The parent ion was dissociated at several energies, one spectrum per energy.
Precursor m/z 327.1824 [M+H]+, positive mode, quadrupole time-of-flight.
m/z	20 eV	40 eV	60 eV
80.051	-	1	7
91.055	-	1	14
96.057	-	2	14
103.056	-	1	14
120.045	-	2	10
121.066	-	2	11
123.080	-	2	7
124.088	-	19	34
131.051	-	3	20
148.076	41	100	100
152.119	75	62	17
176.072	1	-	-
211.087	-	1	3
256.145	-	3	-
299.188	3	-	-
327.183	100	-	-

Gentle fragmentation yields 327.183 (C18H23N4O2+) as the main ion, while stronger fragmentation makes 148.076 (C9H10NO+) the main ion.
FRAGMENTS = 152.119 C8H14N3+, 148.076 C9H10NO+, 131.051 C9H7O+, 124.088 C6H10N3+, 121.066 C8H9O+, 103.056 C8H7+, 91.055 C7H7+
FORMULA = C18H22N4O2
SMILES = C1CNC(C(=O)Nc2cc(C3CC3)n(CC)n2)c2ccccc2O1
